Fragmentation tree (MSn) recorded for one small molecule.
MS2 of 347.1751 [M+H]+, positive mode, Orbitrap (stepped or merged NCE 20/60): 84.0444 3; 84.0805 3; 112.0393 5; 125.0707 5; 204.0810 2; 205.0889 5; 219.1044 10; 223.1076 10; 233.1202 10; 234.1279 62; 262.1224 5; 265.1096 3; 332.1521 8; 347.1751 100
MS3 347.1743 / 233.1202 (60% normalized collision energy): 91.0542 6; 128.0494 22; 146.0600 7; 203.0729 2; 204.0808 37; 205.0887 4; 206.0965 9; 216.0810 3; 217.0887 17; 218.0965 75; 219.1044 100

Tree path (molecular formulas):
C22H23N2O2+, minus C5H8NO2 gives C17H15N+
- Elemental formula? C22H22N2O2
- Give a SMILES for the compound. CCc1ccc(-c2cc(C(=O)N3CCOCC3)c3ccccc3n2)cc1
- So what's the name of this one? 2-(4-ethylphenyl)-4-(4-morpholinylcarbonyl)quinoline
